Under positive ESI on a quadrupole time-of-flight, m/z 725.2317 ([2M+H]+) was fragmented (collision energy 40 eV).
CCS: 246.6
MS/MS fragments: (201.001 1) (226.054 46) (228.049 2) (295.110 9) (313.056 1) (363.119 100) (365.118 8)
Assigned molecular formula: C15H20F2N2O4S
Identified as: 3-[(3S)-3-(difluoromethoxy)pyrrolidine-1-carbonyl]-N-ethyl-4-methylbenzene-1-sulfonamide
Output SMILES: CCNS(=O)(=O)c1ccc(C)c(C(=O)N2CCC(OC(F)F)C2)c1
